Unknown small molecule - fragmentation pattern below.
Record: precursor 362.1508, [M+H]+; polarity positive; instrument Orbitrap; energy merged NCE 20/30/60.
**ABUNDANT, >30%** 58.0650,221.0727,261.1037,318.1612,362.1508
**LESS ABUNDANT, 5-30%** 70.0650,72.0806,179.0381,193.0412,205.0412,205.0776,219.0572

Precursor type [M+H]+; M(neutral) = 362.1508 - 1.0073 = 361.1435 Da.
Neutral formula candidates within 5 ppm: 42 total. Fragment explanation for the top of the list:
C18H20FN3O4 -0.7 ppm, 100%
C12H21FN7O3P +2.1 ppm, 100%
C11H20FN9O2S -2.6 ppm, 100%
C12H24N7O2PS -4.0 ppm, 100%
Tie-break: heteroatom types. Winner C18H20FN3O4 (-0.7 ppm, RDBE 10); runner-up C12H21FN7O3P needs more element kinds.
Top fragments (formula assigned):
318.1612 C17H21FN3O2+, loss of carbon dioxide (CO2)
261.1037 C14H14FN2O2+, loss of C4H7NO2
221.0727 C11H10FN2O2+, loss of C7H11NO2
219.0572 C11H8FN2O2+, loss of C7H13NO2
205.0412 C10H6FN2O2+, loss of C8H15NO2
70.0650 C4H8N+, loss of C14H13FN2O4
58.0650 C3H8N+, loss of C15H13FN2O4
Substructures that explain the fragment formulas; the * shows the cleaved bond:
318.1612 *c1cn2c3c(c(N4CCN(C)CC4)c(F)cc3c1=O)OCC2C
The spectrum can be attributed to Levofloxacin, C18H20FN3O4, n12cc(C(=O)O)c(=O)c3cc(F)c(N4CCN(C)CC4)c(c31)OCC2C.
